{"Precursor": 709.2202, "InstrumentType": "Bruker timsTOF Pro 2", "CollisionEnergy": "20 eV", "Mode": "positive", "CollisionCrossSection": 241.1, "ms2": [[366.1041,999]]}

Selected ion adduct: [2M+Na]+
Elemental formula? C15H16F3N3O3
